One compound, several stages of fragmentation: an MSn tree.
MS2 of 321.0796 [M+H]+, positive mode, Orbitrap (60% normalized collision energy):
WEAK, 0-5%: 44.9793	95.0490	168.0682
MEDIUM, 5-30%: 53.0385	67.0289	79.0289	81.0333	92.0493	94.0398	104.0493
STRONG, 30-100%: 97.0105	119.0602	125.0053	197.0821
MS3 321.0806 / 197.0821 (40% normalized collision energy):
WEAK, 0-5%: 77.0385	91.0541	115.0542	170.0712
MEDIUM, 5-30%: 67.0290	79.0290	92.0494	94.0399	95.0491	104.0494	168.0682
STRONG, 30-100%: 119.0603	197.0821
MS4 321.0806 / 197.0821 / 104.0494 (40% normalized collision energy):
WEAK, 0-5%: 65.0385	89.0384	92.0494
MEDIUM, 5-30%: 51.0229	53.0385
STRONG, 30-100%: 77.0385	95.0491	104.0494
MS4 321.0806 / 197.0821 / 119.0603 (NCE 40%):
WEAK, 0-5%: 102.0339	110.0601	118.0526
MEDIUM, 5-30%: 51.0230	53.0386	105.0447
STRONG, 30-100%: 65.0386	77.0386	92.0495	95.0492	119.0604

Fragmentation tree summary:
C17H13N4OS+, minus C6H4OS gives C11H9N4+
Formula	C17H12N4OS
Smiles	Oc1ccc(Sc2ccc3nnc(-c4ccccc4)n3n2)cc1
